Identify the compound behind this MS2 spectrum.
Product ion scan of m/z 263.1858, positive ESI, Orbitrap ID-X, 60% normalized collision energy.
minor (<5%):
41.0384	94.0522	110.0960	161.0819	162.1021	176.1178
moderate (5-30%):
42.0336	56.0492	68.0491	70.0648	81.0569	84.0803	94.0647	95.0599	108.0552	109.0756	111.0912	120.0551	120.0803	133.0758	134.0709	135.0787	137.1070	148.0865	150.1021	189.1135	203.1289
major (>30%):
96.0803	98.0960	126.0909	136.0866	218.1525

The [M+H]+ assignment implies a neutral mass of 263.1858 - 1.0073 = 262.1785 Da.
Only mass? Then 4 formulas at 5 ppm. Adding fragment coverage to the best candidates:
C14H30S2 -1.4 ppm, 1%
C7H19FN10 +2.7 ppm, 77%
C14H22N4O -3.2 ppm, 100%
The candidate C14H22N4O wins on explained fragment intensity; error -3.2 ppm, RDBE 6.
Subformula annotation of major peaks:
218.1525 C12H18N4+, loss of C2H5O
136.0866 C7H10N3+, loss of C7H13NO
126.0909 C7H12NO+, loss of C7H11N3
98.0960 C6H12N+, loss of C8H11N3O
96.0803 C6H10N+, loss of C8H13N3O
Give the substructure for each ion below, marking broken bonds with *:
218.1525 *C(*)N1CC(C)N(c2ccc(N)nc2)C(C)C1
Structure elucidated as N1(c2ccc(N)nc2)C(C)CN(C2COC2)CC1C; its formula is C14H22N4O.
Closely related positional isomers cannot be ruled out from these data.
